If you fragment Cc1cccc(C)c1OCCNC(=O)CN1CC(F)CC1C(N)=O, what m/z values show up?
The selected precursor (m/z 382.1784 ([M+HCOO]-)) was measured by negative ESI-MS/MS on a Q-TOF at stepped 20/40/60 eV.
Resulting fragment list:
* (121.065 100) C8H9O-
* (336.173 10) C17H23FN3O3-
CCS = 201.1
